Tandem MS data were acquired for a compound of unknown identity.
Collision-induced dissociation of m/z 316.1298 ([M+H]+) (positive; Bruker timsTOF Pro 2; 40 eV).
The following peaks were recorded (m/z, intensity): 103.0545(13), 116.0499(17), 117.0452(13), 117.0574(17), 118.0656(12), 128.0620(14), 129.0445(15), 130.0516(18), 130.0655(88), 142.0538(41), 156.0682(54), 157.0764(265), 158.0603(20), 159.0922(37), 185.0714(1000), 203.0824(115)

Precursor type [M+H]+; M(neutral) = 316.1298 - 1.0073 = 315.1225 Da.
Note: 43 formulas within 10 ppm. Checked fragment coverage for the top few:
C16H17N3O4 +2.0 ppm, 100%
C10H18N7O3P +5.2 ppm, 100%
C14H14FN7O -5.9 ppm, 100%
C9H14FN9O3 +6.9 ppm, 100%
Equal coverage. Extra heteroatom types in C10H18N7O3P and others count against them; C16H17N3O4 stands (+2.0 ppm, RDBE 10).
With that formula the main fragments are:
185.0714 C11H9N2O+, loss of C5H9NO3
159.0922 C10H11N2+, loss of C6H7NO4
157.0764 C10H9N2+, loss of C6H9NO4
156.0682 C10H8N2+, loss of C6H10NO4
142.0538 C9H6N2+, loss of C7H12NO4
130.0655 C9H8N+, loss of C7H10N2O4
Annotated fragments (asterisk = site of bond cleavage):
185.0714 *C(=O)c1ccc(-n2cc(C)cn2)cc1
159.0922 *c1ccc(-n2cc(C)cn2)cc1
157.0764 *c1ccc(-n2cc(C)cn2)cc1
156.0682 *c1ccc(-n2cc(C)cn2)cc1
In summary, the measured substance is Cc1cnn(-c2ccc(C(=O)N3CCOCC3C(=O)O)cc2)c1, of composition C16H17N3O4.
